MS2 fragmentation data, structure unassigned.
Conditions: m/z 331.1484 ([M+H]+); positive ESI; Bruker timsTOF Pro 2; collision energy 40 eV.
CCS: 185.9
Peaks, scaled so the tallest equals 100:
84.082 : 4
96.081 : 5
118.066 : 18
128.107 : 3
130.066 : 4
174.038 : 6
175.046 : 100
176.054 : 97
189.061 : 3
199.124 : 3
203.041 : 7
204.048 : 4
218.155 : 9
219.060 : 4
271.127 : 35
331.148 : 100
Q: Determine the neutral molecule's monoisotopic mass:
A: 330.1402
Q: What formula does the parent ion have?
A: C18H23N2O2S+
Q: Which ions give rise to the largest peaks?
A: 271.127 C16H19N2S+, 176.054 C10H10NS+, 175.046 C10H9NS+
Q: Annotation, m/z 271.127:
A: C16H19N2S+
Q: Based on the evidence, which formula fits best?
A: C18H22N2O2S
Q: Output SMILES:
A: COCC1CCCCN1C(=O)c1ccc(-c2ccncc2C)s1
